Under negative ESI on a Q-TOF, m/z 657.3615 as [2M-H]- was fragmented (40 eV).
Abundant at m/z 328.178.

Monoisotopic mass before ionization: 329.1852
Molecular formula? C17H23N5O2
What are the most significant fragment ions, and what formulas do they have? 328.178 C17H22N5O2-
